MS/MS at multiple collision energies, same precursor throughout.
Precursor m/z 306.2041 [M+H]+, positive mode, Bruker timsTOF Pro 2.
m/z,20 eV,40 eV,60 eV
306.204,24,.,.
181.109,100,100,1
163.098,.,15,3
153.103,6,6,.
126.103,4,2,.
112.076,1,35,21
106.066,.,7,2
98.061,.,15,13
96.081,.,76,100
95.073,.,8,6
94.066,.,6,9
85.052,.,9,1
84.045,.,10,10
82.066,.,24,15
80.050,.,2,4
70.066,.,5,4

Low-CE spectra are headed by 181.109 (C8H13N4O+); high-CE spectra are headed by 96.081 (C6H10N+).
- Assign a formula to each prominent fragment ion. 181.109 C8H13N4O+; 163.098 C8H11N4+; 112.076 C6H10NO+; 98.061 C5H8NO+; 96.081 C6H10N+; 82.066 C5H8N+
- Molecular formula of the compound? C14H23N7O
- Identify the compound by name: 1-{[1-(2-methylpropyl)-1H-1,2,4-triazol-5-yl]methyl}-3-[(1H-1,2,3-triazol-1-yl)methyl]pyrrolidin-3-ol
- Structure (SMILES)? CC(C)Cn1ncnc1CN1CCC(O)(Cn2ccnn2)C1
